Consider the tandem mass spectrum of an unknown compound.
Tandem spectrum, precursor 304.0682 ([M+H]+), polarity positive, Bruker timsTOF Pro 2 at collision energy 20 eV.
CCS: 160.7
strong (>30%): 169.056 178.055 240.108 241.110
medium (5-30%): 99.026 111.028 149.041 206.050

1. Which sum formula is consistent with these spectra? C12H17NO4S2
2. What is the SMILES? c1ccsc1C1CN(S(=O)(=O)C2CCOC2)CCO1
